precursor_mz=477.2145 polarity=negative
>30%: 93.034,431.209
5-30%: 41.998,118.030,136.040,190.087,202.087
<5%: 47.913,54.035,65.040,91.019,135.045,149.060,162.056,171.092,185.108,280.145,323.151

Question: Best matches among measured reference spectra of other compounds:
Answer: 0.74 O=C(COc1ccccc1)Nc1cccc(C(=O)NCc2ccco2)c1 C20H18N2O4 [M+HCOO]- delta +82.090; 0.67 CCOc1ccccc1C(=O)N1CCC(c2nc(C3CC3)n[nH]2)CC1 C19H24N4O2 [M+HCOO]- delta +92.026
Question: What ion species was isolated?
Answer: [M+HCOO]-
Question: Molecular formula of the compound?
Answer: C25H28N4O3
Question: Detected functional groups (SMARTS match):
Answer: amide, methoxy, benzene ring, piperidine, pyrazole
Question: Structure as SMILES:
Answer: COc1ccccc1C(=O)NC1CCN(C(=O)c2cc(-c3ccc(C)cc3C)n[nH]2)CC1
Question: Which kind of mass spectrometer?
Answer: Orbitrap ID-X, MSn scans merged into one pseudo-MS2
Question: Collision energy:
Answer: merged NCE 15/20/40/60
